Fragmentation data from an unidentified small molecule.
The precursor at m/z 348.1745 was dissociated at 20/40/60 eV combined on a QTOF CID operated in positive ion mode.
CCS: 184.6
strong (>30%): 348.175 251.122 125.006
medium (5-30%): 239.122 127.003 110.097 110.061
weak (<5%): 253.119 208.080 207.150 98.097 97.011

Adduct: [M+H]+
Fragments: 251.122 C13H19N2OS+; 125.006 C6H5OS+; 110.061 C6H8NO+
Formula: C18H25N3O2S
Rdbe: 8
Smiles: Cc1ccsc1C(=O)NCC1CCN(Cc2nc(C)c(C)o2)CC1
